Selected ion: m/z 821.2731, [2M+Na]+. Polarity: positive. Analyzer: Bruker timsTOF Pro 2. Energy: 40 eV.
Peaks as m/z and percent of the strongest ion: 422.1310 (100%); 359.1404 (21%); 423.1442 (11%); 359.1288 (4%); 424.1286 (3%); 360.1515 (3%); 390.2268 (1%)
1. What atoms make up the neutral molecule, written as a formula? C21H22FN3O2S
2. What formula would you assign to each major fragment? 422.1310 C21H22FN3NaO2S+
